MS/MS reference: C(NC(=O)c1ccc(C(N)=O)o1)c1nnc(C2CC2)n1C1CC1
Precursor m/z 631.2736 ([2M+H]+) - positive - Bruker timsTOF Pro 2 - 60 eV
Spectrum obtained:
122.0720 : 7
135.0451 : 3
138.0193 : 7
150.1032 : 4
162.1034 : 52
271.1205 : 2
287.1139 : 3
316.1413 : 100
